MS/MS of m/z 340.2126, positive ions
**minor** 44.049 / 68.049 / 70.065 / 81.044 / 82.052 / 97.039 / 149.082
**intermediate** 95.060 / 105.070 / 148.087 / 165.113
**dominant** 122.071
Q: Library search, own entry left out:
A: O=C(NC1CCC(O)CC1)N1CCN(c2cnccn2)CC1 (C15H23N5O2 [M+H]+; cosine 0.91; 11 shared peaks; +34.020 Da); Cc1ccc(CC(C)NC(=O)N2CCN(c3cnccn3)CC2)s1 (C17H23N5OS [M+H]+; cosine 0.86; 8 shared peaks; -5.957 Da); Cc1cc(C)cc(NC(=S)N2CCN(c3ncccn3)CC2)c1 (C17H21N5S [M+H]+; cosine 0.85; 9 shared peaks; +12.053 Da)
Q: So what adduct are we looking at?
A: [M+H]+
Q: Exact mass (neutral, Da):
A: 339.2059
Q: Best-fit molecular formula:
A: C19H25N5O
Q: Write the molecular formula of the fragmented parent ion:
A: C19H26N5O+
Q: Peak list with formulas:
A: 122.071 C6H8N3+, 105.070 C8H9+, 95.060 C5H7N2+
Q: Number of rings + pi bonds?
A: 10
Q: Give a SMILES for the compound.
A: Cc1ccccc1CC(C)NC(=O)N1CCN(c2cnccn2)CC1
Q: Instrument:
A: Orbitrap ID-X
Q: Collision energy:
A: NCE 60
